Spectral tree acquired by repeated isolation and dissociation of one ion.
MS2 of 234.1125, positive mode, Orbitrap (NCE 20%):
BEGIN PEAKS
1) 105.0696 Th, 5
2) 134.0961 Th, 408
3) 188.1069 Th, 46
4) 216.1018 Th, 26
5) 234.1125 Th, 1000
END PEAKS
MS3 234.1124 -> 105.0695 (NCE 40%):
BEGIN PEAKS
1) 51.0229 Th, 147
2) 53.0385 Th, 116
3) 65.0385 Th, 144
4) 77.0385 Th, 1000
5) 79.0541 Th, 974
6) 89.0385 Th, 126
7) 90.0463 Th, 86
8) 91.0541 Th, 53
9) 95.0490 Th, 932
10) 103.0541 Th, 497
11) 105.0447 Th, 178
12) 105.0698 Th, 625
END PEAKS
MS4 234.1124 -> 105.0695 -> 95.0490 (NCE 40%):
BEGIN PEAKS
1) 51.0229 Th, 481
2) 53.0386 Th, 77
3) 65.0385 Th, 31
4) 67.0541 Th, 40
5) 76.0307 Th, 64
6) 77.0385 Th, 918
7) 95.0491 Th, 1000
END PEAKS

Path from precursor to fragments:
C13H16NO3+ -(C5H7NO3)-> C8H9+
adduct: [M+H]+
formula: C13H15NO3
smiles: Cc1cccc(N2CC(C(=O)O)CC2=O)c1C
